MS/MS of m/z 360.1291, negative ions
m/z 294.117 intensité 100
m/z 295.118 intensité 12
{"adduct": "[M+HCOO]-", "formula": "C13H16F3N5O", "precursor_ion": "C14H17F3N5O3-", "groups": "tertiary amine; piperidine; imidazole; trifluoromethyl", "smiles": "FC(F)(F)Cc1noc(CN2CCC(c3ncc[nH]3)CC2)n1", "instrument": "Bruker timsTOF Pro 2", "collision_energy": "20 eV", "ccs": "194.8"}
